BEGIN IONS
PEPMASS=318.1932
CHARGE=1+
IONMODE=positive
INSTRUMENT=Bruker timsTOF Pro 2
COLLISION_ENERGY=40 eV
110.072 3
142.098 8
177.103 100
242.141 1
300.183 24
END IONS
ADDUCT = [M+H]+
FORMULA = C16H23N5O2
GROUPS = amide, methoxy, pyrazole
SMILES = c1cc(NC(=O)c2cc(C3CCCCC3)n[nH]2)nn1CCOC
